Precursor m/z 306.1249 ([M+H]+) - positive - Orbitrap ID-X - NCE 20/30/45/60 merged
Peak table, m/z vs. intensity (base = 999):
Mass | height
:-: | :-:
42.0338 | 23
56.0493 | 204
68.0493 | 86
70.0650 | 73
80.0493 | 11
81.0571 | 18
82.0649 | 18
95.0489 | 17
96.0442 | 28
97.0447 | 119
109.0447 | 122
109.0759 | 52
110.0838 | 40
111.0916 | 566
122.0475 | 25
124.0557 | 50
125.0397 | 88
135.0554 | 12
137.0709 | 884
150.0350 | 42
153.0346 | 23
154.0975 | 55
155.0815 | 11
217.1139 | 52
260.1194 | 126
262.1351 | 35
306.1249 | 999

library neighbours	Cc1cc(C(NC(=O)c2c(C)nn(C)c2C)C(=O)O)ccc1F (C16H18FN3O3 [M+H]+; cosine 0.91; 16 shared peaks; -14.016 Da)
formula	C15H16FN3O3
precursor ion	C15H17FN3O3+
neutral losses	CH2O2 (formic acid (or H2O + CO)) to 260.1194
diagnostic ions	109.0447 = fluorobenzyl
smiles	Cc1nn(C)c(C)c1C(=O)NC(C(=O)O)c1ccccc1F
